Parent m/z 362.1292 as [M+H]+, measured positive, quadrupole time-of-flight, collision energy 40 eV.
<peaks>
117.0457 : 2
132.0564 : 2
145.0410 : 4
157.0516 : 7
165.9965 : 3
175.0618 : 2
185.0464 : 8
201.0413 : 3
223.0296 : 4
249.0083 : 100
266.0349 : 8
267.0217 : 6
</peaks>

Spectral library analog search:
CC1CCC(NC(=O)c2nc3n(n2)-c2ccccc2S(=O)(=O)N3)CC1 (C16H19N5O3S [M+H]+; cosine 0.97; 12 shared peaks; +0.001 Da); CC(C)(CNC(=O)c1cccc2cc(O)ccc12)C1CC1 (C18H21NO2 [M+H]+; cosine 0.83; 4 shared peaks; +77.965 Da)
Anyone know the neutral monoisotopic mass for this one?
361.1209
Provide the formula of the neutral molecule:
C16H19N5O3S
Major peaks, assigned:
266.0349 C9H8N5O3S+, 249.0083 C9H5N4O3S+, 185.0464 C9H5N4O+
rdbe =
10
Molecular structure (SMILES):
C1CCCCC(NC(=O)c2nc3n(n2)-c2ccccc2S(=O)(=O)N3)C1
